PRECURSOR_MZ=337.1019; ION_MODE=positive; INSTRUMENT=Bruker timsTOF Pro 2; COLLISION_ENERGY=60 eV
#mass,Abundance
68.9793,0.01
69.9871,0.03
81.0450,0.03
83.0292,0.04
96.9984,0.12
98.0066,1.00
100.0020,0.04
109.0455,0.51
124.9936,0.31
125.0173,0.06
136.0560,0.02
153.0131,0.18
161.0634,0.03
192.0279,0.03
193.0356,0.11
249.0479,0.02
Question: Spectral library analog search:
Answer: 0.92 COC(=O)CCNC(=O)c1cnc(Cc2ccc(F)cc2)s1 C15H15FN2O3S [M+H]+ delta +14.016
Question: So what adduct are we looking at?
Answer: [M+H]+
Question: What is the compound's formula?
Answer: C16H17FN2O3S
Question: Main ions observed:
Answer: 193.0356 C10H8FNS+; 192.0279 C10H7FNS+; 125.0173 C5H5N2S+; 109.0455 C7H6F+; 96.9984 C4H3NS+
Question: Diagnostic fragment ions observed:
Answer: 109.0455 = fluorobenzyl
Question: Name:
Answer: 3-({2-[(4-fluorophenyl)methyl]-1,3-thiazol-5-yl}formamido)-2,2-dimethylpropanoic acid
Question: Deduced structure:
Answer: CC(C)(CNC(=O)c1cnc(Cc2ccc(F)cc2)s1)C(=O)O
